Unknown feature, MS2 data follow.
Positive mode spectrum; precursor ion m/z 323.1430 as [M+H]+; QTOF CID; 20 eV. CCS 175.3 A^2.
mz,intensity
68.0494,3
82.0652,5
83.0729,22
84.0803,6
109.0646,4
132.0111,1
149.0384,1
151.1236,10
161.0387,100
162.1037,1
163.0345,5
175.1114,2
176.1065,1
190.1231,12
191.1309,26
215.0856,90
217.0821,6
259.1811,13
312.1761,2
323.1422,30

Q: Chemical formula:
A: C16H22N2O3S
Q: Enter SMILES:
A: COc1ccc(C2CCN(S(=O)(=O)CCCC#N)CC2)cc1
